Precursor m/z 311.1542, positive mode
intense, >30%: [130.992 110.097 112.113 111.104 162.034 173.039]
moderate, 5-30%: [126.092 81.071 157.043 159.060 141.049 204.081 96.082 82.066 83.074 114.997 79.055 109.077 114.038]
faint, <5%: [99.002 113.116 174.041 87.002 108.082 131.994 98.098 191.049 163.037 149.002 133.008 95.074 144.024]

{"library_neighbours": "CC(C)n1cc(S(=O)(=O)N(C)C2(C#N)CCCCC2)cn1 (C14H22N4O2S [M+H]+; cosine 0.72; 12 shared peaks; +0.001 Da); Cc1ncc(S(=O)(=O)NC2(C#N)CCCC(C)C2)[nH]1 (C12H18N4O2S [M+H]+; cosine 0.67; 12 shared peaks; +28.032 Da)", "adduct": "[M+H]+", "candidate_formulas": "C14H22N4O2S (+1.9 ppm), C21H23Cl (-6.1 ppm), C12H21F3N4S (+9.7 ppm); 30 CHNOPSFCl formulas within 10 ppm", "formula": "C14H22N4O2S", "precursor_ion": "C14H23N4O2S+", "fragments": "130.992 C3H3N2O2S+; 112.113 C7H14N+; 110.097 C7H12N+", "groups": "nitrile; sulfonamide; imidazole", "smiles": "CC(C)n1cnc(S(=O)(=O)N(C)C2(C#N)CCCCC2)c1", "instrument": "Bruker timsTOF Pro 2", "collision_energy": "40 eV", "ccs": "172.7"}
